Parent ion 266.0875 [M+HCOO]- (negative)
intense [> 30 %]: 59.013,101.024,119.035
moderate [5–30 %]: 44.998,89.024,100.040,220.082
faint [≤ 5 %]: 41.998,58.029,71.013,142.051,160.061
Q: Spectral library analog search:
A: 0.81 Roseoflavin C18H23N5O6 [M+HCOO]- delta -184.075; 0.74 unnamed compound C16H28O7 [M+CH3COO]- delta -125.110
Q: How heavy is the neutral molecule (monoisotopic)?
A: 221.0899
Q: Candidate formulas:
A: C7H10F3N5 (+2.1 ppm), C8H15NO6 (-2.9 ppm), C9H16FNO2S (+3.3 ppm)
Q: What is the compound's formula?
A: C8H15NO6
Q: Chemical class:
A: Organooxygen compounds / Carbohydrates and carbohydrate conjugates
Q: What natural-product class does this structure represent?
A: Carbohydrates > Aminosugars and aminoglycosides
Q: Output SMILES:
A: CC(=O)NC1C(O)OC(CO)C(O)C1O
Q: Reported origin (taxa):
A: Homo sapiens, Escherichia coli, Caenorhabditis elegans
Q: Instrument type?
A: Orbitrap ID-X
Q: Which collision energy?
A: NCE 15/20/60 merged
